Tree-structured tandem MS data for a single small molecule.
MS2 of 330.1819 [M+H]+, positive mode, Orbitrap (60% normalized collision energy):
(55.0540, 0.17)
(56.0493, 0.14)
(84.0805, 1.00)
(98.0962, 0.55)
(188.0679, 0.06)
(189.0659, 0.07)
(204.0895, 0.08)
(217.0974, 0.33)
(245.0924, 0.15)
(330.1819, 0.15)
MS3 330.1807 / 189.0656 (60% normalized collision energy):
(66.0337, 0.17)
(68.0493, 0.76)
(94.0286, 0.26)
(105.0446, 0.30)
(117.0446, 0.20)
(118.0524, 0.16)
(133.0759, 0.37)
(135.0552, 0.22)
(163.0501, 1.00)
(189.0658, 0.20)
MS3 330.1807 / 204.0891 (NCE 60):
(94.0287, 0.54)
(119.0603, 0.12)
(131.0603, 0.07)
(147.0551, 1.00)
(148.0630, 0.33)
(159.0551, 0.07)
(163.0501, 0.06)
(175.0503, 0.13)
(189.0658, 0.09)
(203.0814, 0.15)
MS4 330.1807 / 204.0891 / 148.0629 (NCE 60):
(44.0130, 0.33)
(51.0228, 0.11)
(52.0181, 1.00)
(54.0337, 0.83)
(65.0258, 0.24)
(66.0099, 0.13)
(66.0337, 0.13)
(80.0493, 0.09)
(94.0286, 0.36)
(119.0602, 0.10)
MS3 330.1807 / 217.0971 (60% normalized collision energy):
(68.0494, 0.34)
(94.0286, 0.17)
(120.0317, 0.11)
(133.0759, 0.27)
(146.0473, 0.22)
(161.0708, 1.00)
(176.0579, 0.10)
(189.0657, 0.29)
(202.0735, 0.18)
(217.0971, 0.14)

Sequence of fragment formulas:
C18H24N3O3+, minus C8H15NO gives C10H9N2O2+
C18H24N3O3+, minus C7H12NO gives C11H12N2O2+, minus C3H4O gives C8H8N2O+
C18H24N3O3+, minus C6H11NO gives C12H13N2O2+
FORMULA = C18H23N3O3
SMILES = CCc1nc2cc3c(cc2n1CC(=O)N1CCCCC1)OCCO3
